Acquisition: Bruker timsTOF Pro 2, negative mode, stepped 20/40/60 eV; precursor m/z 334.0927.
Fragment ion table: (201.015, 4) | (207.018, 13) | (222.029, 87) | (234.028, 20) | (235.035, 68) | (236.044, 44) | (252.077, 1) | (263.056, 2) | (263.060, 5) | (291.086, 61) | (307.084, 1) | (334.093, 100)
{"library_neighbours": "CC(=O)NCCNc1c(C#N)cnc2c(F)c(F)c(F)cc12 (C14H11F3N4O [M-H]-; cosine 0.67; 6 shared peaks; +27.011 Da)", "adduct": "[M-H]-", "formula": "C15H12F3N5O", "precursor_ion": "C15H11F3N5O-", "smiles": "N#Cc1cnc2c(F)c(F)c(F)cc2c1N1CCNC(C(N)=O)C1"}
